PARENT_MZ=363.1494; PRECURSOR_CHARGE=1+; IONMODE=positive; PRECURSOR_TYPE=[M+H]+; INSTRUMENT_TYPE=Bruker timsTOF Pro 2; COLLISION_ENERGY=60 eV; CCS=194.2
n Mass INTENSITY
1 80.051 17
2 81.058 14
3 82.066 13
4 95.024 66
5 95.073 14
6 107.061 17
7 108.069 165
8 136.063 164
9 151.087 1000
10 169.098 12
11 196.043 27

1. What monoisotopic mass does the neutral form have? 362.1413
2. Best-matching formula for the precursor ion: C17H23N4O3S+
3. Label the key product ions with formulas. 151.087 C8H11N2O+; 136.063 C7H8N2O+; 108.069 C6H8N2+; 95.024 C4H3N2O+
4. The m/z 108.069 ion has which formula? C6H8N2+
5. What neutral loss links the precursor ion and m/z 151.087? C9H12N2O2S
6. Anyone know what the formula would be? C17H22N4O3S
7. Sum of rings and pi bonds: 9
8. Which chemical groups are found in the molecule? carboxylic acid; amide; piperidine; pyrazole; thiazole
9. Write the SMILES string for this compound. CC(C)(C)c1cc(C(=O)N2CCC(c3ncc(C(=O)O)s3)CC2)[nH]n1
